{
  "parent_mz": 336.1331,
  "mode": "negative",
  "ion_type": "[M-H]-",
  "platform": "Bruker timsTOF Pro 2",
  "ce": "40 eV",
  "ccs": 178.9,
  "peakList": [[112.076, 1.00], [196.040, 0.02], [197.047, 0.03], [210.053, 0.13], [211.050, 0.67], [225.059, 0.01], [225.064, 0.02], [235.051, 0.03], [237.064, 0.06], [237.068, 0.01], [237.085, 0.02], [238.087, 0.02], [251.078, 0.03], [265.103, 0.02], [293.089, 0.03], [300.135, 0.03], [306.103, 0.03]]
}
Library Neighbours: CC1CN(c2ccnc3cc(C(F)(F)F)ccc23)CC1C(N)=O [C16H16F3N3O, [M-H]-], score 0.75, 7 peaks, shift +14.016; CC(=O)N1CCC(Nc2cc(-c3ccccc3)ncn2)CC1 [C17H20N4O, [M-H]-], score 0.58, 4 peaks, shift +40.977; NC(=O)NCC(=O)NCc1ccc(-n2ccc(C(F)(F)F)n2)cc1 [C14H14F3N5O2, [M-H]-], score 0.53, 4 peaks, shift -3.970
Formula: C17H18F3N3O
Precursor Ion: C17H17F3N3O-
Fragments: 237.064 C12H8F3N2-; 211.050 C10H6F3N2-; 210.053 C11H7F3N-; 197.047 C10H6F3N-; 112.076 C6H10NO-
Smiles: CNC(=O)C1(C)CCN(c2ccnc3cc(C(F)(F)F)ccc23)C1
